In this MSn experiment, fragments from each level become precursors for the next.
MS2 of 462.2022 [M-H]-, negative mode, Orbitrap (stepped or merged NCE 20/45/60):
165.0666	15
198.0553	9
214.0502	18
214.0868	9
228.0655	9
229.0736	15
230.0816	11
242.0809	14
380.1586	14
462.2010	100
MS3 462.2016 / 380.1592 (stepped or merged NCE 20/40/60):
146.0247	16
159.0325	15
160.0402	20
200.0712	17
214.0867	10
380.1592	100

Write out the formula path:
C26H28N3O5-, minus C5H6O gives C21H22N3O4-
Question: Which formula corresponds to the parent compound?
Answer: C26H29N3O5
Question: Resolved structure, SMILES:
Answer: CC1(C)C=Cc2c(ccc3c2[N+]([O-])=C2C3(O)CC34NC(=O)C5(CCCN5C3=O)CC4C2(C)C)O1
Question: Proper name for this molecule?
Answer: (-)-Notoamide U
Question: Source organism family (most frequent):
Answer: Trichocomaceae
